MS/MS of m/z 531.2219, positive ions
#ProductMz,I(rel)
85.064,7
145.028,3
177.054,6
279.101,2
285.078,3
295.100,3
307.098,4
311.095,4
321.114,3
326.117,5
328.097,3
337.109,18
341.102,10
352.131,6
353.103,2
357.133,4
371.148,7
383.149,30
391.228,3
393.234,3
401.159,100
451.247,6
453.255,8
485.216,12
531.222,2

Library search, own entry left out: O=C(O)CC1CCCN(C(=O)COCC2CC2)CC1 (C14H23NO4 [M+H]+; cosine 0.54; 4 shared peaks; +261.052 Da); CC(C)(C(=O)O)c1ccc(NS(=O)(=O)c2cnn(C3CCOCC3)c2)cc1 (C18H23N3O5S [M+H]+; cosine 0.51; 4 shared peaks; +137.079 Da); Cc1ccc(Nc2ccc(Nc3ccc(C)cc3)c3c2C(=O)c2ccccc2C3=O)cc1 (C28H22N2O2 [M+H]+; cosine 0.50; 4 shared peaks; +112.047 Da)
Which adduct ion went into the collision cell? [M+H]+
Suggest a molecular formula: C28H34O10
Determine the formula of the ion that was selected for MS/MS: C28H35O10+
What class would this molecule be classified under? Phenylpropanoids and polyketides / Tannins
NP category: Shikimates and Phenylpropanoids; Lignans
Compound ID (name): Gomisin D
What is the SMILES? COc1cc2c(c(OC)c1OC)-c1c3cc4c(c1OCC(C)C(C)(O)C(=O)OC2C(C)(O)C(C)C3)OCO4
Which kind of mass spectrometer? Orbitrap ID-X, MSn scans merged into one pseudo-MS2
Energy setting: stepped or merged NCE 15/20/30/40/60
